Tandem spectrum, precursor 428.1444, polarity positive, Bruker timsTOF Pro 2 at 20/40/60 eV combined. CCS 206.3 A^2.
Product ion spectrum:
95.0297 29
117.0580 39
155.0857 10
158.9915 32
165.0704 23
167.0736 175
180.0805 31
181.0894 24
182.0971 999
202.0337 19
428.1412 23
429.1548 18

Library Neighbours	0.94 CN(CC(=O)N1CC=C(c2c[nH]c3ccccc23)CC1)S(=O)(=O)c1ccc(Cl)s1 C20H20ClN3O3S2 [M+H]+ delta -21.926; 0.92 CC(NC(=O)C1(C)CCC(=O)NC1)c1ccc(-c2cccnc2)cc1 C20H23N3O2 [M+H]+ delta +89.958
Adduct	[M+H]+
Formula	C22H22FN3O3S
Fragments	180.0805 C13H10N+, 158.9915 C6H4FO2S+
Groups	amide, sulfonamide, benzene ring, indole, aryl fluoride
Name	4-fluoro-N-{2-[4-(1H-indol-3-yl)-1,2,3,6-tetrahydropyridin-1-yl]-2-oxoethyl}-N-methylbenzene-1-sulfonamide
Smiles	CN(CC(=O)N1CC=C(c2c[nH]c3ccccc23)CC1)S(=O)(=O)c1ccc(F)cc1
